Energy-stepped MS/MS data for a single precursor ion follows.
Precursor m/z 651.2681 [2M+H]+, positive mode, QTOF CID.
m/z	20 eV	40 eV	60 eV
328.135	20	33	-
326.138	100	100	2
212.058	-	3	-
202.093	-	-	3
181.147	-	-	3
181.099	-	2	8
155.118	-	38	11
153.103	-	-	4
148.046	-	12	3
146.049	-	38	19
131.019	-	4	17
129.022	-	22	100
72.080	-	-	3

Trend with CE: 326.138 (C14H21ClN5O2+) dominant early, 129.022 (C5H6ClN2+) dominant late.
1. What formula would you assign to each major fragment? 326.138 C14H21ClN5O2+, 155.118 C8H15N2O+, 146.049 C5H9ClN3+, 129.022 C5H6ClN2+
2. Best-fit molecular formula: C14H20ClN5O2
3. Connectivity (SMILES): Cn1cc(Cl)c(CNC(=O)NCC2CC(=O)N(C3CC3)C2)n1
